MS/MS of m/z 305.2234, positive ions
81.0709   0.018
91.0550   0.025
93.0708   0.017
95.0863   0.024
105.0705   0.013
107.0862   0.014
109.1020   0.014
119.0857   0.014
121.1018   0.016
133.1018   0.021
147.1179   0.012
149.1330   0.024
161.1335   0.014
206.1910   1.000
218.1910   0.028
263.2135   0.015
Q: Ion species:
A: [M+H]+
Q: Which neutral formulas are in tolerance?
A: C16H33O3P (-2.0 ppm), C18H28N2O2 (+3.4 ppm), C13H26F2N6 (-8.5 ppm), C23H28 (-9.8 ppm); 10 CHNOPSFCl formulas within 10 ppm
Q: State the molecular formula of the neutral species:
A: C18H28N2O2
Q: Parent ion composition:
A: C18H29N2O2+
Q: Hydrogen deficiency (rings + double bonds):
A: 6
Q: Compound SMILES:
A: N(CC(=O)N1CCC2(CC1)C1CC3CC(C1)CC2C3)C(C)=O
Q: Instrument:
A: Bruker timsTOF Pro 2
Q: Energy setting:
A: 60 eV
Q: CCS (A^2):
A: 177.7
